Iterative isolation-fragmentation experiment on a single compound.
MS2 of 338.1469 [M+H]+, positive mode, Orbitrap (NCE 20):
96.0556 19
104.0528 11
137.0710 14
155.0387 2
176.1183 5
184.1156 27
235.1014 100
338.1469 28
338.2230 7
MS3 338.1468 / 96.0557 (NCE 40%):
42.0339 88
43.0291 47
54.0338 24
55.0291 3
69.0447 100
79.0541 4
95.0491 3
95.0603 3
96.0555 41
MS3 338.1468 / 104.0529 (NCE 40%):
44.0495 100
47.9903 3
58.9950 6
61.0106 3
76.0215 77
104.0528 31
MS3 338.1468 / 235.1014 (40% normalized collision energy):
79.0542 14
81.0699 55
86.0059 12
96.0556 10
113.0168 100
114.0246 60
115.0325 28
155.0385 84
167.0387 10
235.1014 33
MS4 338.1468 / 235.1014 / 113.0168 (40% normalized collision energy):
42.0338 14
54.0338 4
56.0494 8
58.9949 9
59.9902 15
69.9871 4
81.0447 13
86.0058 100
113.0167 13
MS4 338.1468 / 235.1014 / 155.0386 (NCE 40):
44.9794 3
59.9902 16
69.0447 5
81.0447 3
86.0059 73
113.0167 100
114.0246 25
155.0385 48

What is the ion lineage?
C15H24N5S2+, minus C11H14N4S gives C4H10NS+
C15H24N5S2+, minus C4H9NS gives C11H15N4S+, minus C6H8 gives C5H7N4S+
Q: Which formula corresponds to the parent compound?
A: C15H23N5S2
Q: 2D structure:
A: Cc1cn2nc(NCC3(N4CCSCC4)CCCC3)sc2n1
